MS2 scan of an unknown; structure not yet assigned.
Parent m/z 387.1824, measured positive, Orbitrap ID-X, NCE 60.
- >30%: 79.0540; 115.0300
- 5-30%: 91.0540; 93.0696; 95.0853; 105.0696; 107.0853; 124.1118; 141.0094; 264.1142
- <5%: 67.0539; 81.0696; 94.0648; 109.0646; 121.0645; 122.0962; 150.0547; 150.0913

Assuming [M+H]+, what neutral mass results? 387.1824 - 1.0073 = 386.1751 Da.
47 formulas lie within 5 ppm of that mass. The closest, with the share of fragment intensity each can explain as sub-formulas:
C20H23FN4O3 -0.8 ppm, 100%
C15H24ClFN8O +1.5 ppm, 100%
C14H24FN8O2P +1.9 ppm, 100%
C13H20F2N10O2 +3.2 ppm, 100%
C17H24F2N4O4 -3.7 ppm, 100%
Coverage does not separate C20H23FN4O3 from C13H20F2N10O2; the formula is C20H23FN4O3 (-0.8 ppm, RDBE 11).
Fragment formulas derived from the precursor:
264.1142 C13H15FN3O2+, loss of C7H9NO
124.1118 C8H14N+, loss of C12H10FN3O3
115.0300 C4H4FN2O+, loss of C16H20N2O2
107.0853 C8H11+, loss of C12H13FN4O3
105.0696 C8H9+, loss of C12H15FN4O3
95.0853 C7H11+, loss of C13H13FN4O3
93.0696 C7H9+, loss of C13H15FN4O3
91.0540 C7H7+, loss of C13H17FN4O3
79.0540 C6H7+, loss of C14H17FN4O3
Output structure COc1cccc(NC(=O)N2CC3CCCC3(COc3ncc(F)cn3)C2)c1, formula C20H23FN4O3.
